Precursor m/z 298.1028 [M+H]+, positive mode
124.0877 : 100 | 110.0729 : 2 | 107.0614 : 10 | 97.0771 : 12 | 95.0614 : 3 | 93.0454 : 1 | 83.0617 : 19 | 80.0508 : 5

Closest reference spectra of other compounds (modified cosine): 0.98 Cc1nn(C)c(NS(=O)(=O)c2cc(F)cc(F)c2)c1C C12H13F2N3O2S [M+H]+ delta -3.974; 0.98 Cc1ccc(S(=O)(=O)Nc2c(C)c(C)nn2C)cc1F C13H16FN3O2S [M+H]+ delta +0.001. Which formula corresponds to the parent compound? C13H16FN3O2S. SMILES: Cc1ccc(F)cc1S(=O)(=O)Nc1c(C)c(C)nn1C. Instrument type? Bruker timsTOF Pro 2. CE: 60 eV. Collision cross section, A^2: 162.6.
